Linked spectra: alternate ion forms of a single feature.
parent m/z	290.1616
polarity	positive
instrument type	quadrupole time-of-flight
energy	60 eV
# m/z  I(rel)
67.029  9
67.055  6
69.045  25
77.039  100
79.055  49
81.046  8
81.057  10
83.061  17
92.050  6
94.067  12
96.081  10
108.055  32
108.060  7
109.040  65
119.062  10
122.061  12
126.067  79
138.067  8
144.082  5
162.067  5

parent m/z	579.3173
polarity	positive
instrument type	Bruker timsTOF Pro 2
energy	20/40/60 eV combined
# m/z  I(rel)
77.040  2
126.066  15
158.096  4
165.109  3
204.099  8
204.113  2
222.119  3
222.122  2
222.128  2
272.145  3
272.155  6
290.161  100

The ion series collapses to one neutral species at 289.1543 from 290.1616 as [M+H]+; 289.1550 from 579.3173 as [2M+H]+.
Question: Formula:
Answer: C14H19N5O2
Question: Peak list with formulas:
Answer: from the [M+H]+ precursor, 126.067 C5H8N3O+, 109.040 C5H5N2O+, 108.055 C5H6N3+, 79.055 C6H7+, 77.039 C6H5+
Question: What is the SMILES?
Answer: Cc1cc(=O)[nH]c(NC2CC(Cn3cccn3)CC2O)n1
